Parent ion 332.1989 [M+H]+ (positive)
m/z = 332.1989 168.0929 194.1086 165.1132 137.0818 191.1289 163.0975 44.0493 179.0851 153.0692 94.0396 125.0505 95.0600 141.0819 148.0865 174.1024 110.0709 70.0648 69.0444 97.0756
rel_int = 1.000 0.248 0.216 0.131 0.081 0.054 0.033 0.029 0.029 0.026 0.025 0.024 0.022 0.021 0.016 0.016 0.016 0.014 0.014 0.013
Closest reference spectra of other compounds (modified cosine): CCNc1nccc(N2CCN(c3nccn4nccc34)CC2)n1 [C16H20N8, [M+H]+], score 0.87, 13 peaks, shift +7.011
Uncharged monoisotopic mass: 331.1921
Which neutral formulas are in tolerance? C17H30ClNO3 (+0.6 ppm), C16H22FN7 (-1.4 ppm), C18H25F4N (-2.1 ppm), C13H28F3N3OS (+3.3 ppm); 10 CHNOPSFCl formulas within 5 ppm
Which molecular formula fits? C16H22FN7
Assigned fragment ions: 194.1086 C10H13FN3+; 168.0929 C8H11FN3+; 165.1132 C8H13N4+
Substructures: piperazine; pyrimidine; aryl fluoride
Structure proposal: CCNc1nccc(N2CCN(c3ncnc(CC)c3F)CC2)n1
MS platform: Orbitrap ID-X
Which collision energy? stepped or merged NCE 20/45/60
